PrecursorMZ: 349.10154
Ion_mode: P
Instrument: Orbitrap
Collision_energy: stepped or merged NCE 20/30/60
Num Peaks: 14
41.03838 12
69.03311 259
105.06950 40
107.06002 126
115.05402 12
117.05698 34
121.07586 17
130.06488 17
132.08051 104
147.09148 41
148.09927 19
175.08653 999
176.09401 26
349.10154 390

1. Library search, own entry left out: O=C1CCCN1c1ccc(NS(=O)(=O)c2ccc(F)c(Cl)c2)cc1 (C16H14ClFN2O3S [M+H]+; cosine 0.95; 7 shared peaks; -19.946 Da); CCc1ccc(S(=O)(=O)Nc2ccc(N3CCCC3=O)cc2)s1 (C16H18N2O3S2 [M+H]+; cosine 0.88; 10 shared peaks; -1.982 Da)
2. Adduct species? [M+H]+
3. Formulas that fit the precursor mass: C17H17FN2O3S (-0.4 ppm), C11H16F4N2O6 (-0.5 ppm), C11H23Cl2FN4OS (-3.2 ppm); 53 CHNOPSFCl formulas within 5 ppm
4. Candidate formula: C17H17FN2O3S
5. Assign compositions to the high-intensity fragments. 175.08653 C10H11N2O+, 107.06002 C6H7N2+, 69.03311 C4H5O+
6. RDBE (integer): 10
7. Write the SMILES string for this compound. O=S(=O)(Nc1ccc(N2CCCC2=O)cc1)c1ccc(F)c(C)c1
